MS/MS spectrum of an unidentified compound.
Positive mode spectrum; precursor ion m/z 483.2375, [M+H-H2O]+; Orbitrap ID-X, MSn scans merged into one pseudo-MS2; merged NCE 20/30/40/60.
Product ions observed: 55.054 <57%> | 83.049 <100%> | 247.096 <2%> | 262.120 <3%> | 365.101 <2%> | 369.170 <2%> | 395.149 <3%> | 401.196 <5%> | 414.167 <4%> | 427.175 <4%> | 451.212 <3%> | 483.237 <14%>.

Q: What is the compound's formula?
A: C28H36O8
Q: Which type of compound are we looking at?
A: Tannins
Q: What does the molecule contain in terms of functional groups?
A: ester, alcohol, methoxy, benzene ring
Q: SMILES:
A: CC=C(C)C(=O)Oc1c(OC)c(OC)cc2c1-c1c(cc(OC)c(OC)c1OC)CC(C)(O)C(C)C2
Q: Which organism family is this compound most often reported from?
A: Schisandraceae
